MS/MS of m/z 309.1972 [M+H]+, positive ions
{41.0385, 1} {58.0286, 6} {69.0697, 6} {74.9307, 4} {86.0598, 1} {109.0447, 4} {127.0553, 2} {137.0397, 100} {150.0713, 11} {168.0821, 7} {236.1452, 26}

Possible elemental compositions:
C17H25FN2O2 (-0.3 ppm), C18H29O2P (-1.9 ppm), C10H25FN8S (-2.5 ppm), C19H29ClO (-2.5 ppm), C12H26ClFN6 (+2.5 ppm); 8 CHNOPSFCl formulas within 5 ppm
Anyone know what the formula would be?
C17H25FN2O2
Total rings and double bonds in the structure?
6
Groups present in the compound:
amide, alcohol, tertiary amine, benzene ring, aryl fluoride
Any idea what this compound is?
CCR2 antagonist 3
Write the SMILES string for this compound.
Cc1cc(C(=O)N(C)C(CN2CC(O)C2)C(C)C)ccc1F
Which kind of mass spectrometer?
Orbitrap ID-X
Collision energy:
60% (normalized)
